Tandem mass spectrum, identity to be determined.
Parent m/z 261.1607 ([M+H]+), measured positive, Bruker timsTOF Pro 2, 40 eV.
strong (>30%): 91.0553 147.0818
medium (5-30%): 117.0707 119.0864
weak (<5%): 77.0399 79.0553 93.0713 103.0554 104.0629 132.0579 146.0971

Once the [M+H]+ adduct is accounted for, M = 261.1607 - 1.0073 = 260.1534 Da.
With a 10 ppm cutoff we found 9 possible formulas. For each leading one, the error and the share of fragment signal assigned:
C12H21FN2O3 -0.8 ppm, 1%
C8H20N8S +1.0 ppm, 20%
C15H20N2O2 +3.6 ppm, 98%
C10H21ClN6 +6.9 ppm, 59%
C8H17FN8O +9.6 ppm, 97%
best_formula=C15H20N2O2 ppm_error=+3.6 rdbe=7
Key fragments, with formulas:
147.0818 C10H11O+, loss of C5H10N2O
132.0579 C9H8O+, loss of C6H13N2O
119.0864 C9H11+, loss of C6H10N2O2
117.0707 C9H9+, loss of C6H12N2O2
91.0553 C7H7+, loss of C8H14N2O2; benzyl/tropylium
These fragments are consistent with N-(2-oxopiperidin-3-yl)-4-(propan-2-yl)benzamide, C15H20N2O2 (C1CCNC(=O)C1NC(=O)c1ccc(C(C)C)cc1).
